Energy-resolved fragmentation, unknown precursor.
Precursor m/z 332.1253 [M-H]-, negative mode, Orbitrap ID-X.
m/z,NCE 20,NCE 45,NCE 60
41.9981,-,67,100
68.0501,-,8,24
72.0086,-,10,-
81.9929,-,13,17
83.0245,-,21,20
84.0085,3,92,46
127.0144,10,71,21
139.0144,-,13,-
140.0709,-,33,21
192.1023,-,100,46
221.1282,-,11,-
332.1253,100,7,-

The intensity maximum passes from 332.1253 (C16H18N3O5-) at low energy to 41.9981 (CNO-) at high energy.
Question: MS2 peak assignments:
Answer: 221.1282 C12H17N2O2-, 192.1023 C11H14NO2-, 140.0709 C7H10NO2-, 139.0144 C5H3N2O3-, 127.0144 C4H3N2O3-, 84.0085 C3H2NO2-, 83.0245 C3H3N2O-, 81.9929 C3NO2-
Question: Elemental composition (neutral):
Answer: C16H19N3O5
Question: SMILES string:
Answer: O=C(NC1C2CN(C(=O)c3coc(=O)[nH]3)CC21)C1CC2CCC1O2
